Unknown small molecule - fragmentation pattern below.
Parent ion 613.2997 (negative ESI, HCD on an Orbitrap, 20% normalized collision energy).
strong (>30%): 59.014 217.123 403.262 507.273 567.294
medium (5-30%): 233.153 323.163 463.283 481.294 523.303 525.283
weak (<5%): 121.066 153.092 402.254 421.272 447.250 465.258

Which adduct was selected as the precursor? [M+HCOO]-. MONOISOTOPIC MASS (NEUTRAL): 568.3036. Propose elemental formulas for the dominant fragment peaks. 567.294 C33H43O8-, 507.273 C31H39O6-, 403.262 C28H35O2-, 217.123 C14H17O2-, 59.014 C2H3O2-. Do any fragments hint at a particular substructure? 59.014 = acetate or sugar cross-ring ion. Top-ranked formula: C33H44O8. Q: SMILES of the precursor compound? CC(=O)OC1CC2(C)C(CCC3C4(C)C=CC(=O)C(C)C4C(OC(C)=O)C(=O)C32C)C1=C(CCC=C(C)C)C(=O)O. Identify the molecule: helvolic acid. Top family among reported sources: Trichocomaceae.
